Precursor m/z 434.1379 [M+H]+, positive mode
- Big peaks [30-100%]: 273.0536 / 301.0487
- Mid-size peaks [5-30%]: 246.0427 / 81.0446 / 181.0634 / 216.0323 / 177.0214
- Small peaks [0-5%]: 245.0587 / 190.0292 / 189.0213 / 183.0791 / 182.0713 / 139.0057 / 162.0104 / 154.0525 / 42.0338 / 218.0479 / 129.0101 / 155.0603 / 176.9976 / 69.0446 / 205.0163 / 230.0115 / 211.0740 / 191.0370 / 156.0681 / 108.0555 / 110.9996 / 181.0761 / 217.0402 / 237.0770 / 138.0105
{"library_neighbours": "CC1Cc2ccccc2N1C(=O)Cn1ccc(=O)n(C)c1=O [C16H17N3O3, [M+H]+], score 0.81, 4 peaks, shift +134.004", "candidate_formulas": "C23H20ClN5O2 (+0.2 ppm), C21H19N7O2S (-3.4 ppm), C22H25Cl2N3O2 (-4.1 ppm), C18H28NO7PS (-4.1 ppm), C14H28ClN3O8S (+4.8 ppm); 104 CHNOPSFCl formulas within 5 ppm", "formula": "C23H20ClN5O2", "precursor_ion": "C23H21ClN5O2+", "fragments": "301.0487 C14H10ClN4O2+, 273.0536 C13H10ClN4O+, 245.0587 C12H10ClN4+", "smiles": "Cc1nn(CC(=O)N2CCCc3ccccc32)c(=O)c2c1cnn2-c1cccc(Cl)c1", "instrument": "Orbitrap ID-X, MSn scans merged into one pseudo-MS2", "collision_energy": "merged NCE 15/20/40/60"}
